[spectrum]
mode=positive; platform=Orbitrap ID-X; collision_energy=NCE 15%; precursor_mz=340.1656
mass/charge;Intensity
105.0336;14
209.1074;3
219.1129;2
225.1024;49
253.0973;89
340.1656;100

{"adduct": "[M+H]+", "neutral_mass": "339.1583", "precursor_ion": "C19H22N3O3+", "fragments": "253.0973 C15H13N2O2+, 225.1024 C14H13N2O+, 105.0336 C7H5O+", "diagnostic_ions": "105.0336 = benzoyl", "formula": "C19H21N3O3", "rdbe": "11", "groups": "amide; benzene ring; pyridine", "smiles": "O=C(NC(Cc1cccnc1)C(=O)NC1CCOC1)c1ccccc1"}
